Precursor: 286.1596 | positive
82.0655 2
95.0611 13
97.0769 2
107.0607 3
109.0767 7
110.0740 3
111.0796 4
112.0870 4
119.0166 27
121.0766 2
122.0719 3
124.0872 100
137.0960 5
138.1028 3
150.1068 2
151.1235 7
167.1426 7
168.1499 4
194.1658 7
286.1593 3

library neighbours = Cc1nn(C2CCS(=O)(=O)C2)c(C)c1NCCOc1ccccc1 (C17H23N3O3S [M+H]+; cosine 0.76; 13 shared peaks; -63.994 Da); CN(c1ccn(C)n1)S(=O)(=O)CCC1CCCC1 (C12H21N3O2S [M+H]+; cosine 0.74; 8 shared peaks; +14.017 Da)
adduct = [M+H]+
candidate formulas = C13H23N3O2S (+4.3 ppm), C9H23N3O7 (-4.5 ppm), C10H21F2N3O4 (+8.1 ppm); 18 CHNOPSFCl formulas within 10 ppm
formula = C13H23N3O2S
precursor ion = C13H24N3O2S+
smiles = Cc1nn(C2CCS(=O)(=O)C2)c(C)c1NCC(C)C
instrument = Bruker timsTOF Pro 2
collision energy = 40 eV
